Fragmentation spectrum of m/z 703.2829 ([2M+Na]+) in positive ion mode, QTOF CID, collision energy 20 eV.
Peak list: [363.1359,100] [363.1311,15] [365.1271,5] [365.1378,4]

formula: C16H24N2O4S
